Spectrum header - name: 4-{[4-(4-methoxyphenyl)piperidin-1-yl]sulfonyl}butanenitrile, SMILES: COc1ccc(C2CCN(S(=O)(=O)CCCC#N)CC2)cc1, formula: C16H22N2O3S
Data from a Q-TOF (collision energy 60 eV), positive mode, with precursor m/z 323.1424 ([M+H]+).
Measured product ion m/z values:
67.041 (55), 68.049 (588), 80.049 (51), 82.065 (999), 84.080 (214), 91.054 (182), 105.070 (81), 115.054 (82), 117.070 (89), 121.065 (125), 131.086 (66), 133.065 (105), 135.081 (43), 147.081 (303), 161.096 (55), 176.107 (47)
Collision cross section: 175.3
